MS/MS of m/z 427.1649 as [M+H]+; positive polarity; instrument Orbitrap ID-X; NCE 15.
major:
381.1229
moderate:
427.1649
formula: C26H22N2O4
groups: ester; ketone; methoxy; benzene ring; pyrazole
smiles: CCOC(=O)c1nn(-c2cccc(OC)c2)c(-c2ccccc2)c1C(=O)c1ccccc1
